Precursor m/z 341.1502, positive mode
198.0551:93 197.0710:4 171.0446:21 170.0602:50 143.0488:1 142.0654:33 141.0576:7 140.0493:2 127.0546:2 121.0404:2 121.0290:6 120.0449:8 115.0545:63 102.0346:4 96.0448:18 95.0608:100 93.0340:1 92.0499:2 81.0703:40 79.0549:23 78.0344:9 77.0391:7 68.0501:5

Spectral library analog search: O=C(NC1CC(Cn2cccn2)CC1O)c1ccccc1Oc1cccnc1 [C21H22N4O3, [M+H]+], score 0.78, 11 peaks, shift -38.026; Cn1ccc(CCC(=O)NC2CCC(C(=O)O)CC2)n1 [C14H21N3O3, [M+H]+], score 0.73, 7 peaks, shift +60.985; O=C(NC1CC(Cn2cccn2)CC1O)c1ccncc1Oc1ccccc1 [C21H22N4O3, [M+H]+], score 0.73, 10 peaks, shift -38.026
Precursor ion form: [M+H]+
Formula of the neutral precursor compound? C19H20N2O4
Calculate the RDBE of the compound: 11
Functional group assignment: carboxylic acid; amide; benzene ring; pyridine
Proposed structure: O=C(NC1CCC(C(=O)O)CC1)c1ccccc1Oc1cccnc1
MS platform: Bruker timsTOF Pro 2
Energy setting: 60 eV
CCS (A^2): 190.4
